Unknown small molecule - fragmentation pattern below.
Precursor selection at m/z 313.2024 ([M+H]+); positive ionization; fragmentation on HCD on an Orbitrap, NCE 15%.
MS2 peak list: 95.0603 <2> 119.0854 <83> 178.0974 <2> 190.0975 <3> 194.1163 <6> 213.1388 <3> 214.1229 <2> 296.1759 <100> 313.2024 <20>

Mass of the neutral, [M+H]+ basis: 313.2024 - 1.0073 = 312.1951 Da
Accurate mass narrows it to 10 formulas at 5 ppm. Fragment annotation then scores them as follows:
C18H24N4O +0.4 ppm, 100%
C10H26ClFN8 -0.6 ppm, 51%
C8H22F2N10O +1.6 ppm, 98%
Tied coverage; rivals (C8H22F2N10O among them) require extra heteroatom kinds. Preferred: C18H24N4O, +0.4 ppm, RDBE 9.
Going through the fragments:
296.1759 C18H22N3O+, loss of ammonia (H3N)
194.1163 C9H14N4O+, loss of C9H11
190.0975 C10H12N3O+, loss of C8H13N
119.0854 C9H11+, loss of C9H14N4O
The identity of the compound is C(NC1CCC(=O)NC1c1cnn(C)c1)c1cccc(CC)c1, formula C18H24N4O.
